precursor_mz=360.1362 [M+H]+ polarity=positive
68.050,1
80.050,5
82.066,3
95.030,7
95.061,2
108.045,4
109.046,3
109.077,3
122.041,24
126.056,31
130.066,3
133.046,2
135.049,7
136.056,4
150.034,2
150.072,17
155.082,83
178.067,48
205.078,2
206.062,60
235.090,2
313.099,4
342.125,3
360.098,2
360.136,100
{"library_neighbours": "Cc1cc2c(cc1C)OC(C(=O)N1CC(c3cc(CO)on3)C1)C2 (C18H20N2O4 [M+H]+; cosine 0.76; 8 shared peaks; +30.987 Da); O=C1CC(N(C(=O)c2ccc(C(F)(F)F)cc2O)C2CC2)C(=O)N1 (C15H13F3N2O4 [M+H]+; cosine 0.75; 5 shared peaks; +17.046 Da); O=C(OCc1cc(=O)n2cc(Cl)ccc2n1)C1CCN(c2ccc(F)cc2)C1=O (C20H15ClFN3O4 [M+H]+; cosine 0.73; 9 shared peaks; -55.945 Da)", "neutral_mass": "359.1281", "candidate_formulas": "C10H25N5O5S2 (-2.2 ppm), C18H18FN3O4 (+2.2 ppm), C16H20F3N3OS (+2.8 ppm), C18H18F5NO (-5.4 ppm); 81 CHNOPSFCl formulas within 10 ppm", "formula": "C18H18FN3O4", "fragments": "313.099 C17H14FN2O3+, 206.062 C11H9FNO2+, 178.067 C10H9FNO+, 150.072 C9H9FN+, 135.049 C8H6FN+, 122.041 C7H5FN+, 95.030 C6H4F+, 80.050 C5H6N+", "name": "1-(4-fluorophenyl)-3-{3-[5-(hydroxymethyl)-1,2-oxazol-3-yl]azetidine-1-carbonyl}pyrrolidin-2-one", "smiles": "n1oc(CO)cc1C1CN(C(=O)C2CCN(c3ccc(F)cc3)C2=O)C1", "instrument": "Bruker timsTOF Pro 2", "collision_energy": "stepped 20/40/60 eV", "ccs": "187.5"}
